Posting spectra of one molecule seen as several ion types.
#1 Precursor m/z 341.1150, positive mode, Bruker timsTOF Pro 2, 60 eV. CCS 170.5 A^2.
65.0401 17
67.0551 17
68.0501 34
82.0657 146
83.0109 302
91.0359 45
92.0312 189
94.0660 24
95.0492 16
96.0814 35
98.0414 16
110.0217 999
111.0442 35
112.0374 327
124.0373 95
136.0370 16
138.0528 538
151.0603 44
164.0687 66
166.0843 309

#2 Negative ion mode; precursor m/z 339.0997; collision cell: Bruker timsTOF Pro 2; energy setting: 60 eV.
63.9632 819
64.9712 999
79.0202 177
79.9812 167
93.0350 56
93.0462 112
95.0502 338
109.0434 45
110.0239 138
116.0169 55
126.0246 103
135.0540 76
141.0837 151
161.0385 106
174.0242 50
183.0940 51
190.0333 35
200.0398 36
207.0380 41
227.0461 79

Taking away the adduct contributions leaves 340.1077 from 341.1150 as [M+H]+, 340.1070 from 339.0997 as [M-H]-.
{"formula": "C13H19F3N2O3S", "fragments": "from the [M+H]+ precursor, 166.0843 C7H11F3N+, 138.0528 C5H7F3N+, 112.0374 C3H5F3N+, 110.0217 C3H3F3N+, 83.0109 C2H2F3+", "smiles": "Cc1cc(S(=O)(=O)NC2CCN(CC(F)(F)F)CC2)c(C)o1"}
